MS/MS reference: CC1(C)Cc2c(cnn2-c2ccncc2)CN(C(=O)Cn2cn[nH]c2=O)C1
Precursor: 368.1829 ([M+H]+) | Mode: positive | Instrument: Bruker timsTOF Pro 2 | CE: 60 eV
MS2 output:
79.0422 28
131.0609 89
145.0766 43
157.0650 35
158.0716 76
170.0747 23
172.0875 100
241.1457 36
